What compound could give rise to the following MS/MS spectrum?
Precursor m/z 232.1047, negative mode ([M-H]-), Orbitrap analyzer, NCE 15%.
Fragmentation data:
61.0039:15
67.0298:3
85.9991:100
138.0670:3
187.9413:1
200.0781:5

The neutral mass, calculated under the [M-H]- assumption, is 232.1047 + 1.0073 = 233.1120 Da.
Tolerance 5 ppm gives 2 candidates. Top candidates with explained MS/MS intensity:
C7H15N5O4 -1.8 ppm, 99%
C8H16FN5S +4.0 ppm, 2%
Peak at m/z 85.9991: consistent with CN3O2- from C7H15N5O4, impossible for C8H16FN5S.
Highest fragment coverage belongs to C7H15N5O4, which deviates by -1.8 ppm and has RDBE 3.
Assign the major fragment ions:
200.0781 C6H10N5O3-, loss of methanol (CH4O)
85.9991 CN3O2-, loss of C6H14N2O2
61.0039 HN2O2-, loss of C7H13N3O2
Structural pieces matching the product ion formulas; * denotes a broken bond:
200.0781 *C(=O)C(N)CCCN=C(N)N[N+](=O)[O-]
85.9991 *N=C(*)N[N+](=O)[O-]
61.0039 *N[N+](=O)[O-]
These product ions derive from COC(=O)C(N)CCCN=C(N)N[N+](=O)[O-], molecular formula C7H15N5O4.
